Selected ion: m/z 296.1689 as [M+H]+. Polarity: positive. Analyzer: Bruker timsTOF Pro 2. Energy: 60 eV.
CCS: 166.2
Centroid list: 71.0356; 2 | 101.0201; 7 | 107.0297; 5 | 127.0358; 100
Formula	C14H19F2N5
Smiles	CCC(NCc1nnnn1C(C)C)c1cc(F)ccc1F
